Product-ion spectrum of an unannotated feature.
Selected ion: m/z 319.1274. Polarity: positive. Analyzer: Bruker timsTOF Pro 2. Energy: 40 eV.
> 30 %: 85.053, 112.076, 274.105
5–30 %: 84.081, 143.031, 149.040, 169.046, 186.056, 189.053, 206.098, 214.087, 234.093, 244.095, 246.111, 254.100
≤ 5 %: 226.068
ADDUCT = [M+H]+
PRECURSOR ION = C14H18F3N2O3+
FORMULA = C14H17F3N2O3
GROUPS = amide, tertiary amine, benzene ring, morpholine, trifluoromethyl
SMILES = NC(=O)C1COCCN1CCOc1ccccc1C(F)(F)F
